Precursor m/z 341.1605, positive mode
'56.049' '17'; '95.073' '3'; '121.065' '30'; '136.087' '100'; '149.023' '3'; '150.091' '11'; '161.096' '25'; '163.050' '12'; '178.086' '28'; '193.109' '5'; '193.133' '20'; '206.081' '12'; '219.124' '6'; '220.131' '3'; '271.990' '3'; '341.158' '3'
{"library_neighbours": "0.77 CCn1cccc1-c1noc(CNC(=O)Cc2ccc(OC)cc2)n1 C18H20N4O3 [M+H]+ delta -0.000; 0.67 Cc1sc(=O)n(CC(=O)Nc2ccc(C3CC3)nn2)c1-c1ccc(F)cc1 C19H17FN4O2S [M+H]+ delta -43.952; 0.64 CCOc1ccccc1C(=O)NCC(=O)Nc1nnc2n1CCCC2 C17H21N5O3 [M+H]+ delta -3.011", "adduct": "[M+H]+", "candidate_formulas": "C10H21F5N4O3 (-0.5 ppm), C18H20N4O3 (-0.9 ppm), C11H17FN10O2 (+3.6 ppm), C15H26F2O4S (+3.6 ppm); 26 CHNOPSFCl formulas within 5 ppm", "formula": "C18H20N4O3", "fragments": "219.124 C11H15N4O+; 193.109 C9H13N4O+; 178.086 C10H12NO2+; 150.091 C9H12NO+; 136.087 C7H10N3+; 121.065 C8H9O+; 95.073 C6H9N+; 56.049 C3H6N+", "smiles": "CCn1cccc1-c1noc(CNC(=O)C(C)Oc2ccccc2)n1", "instrument": "Orbitrap ID-X", "collision_energy": "NCE 20%"}
